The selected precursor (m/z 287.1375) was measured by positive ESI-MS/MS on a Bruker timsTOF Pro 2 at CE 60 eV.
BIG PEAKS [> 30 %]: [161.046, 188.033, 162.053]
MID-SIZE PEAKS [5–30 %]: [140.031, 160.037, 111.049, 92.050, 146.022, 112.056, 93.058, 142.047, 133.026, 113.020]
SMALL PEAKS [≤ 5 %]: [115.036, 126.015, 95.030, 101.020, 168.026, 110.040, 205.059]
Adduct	[M+H]+
Formula	C14H17F3N2O
Smiles	CCC1(NC(=O)Cc2cnccc2C(F)(F)F)CCC1
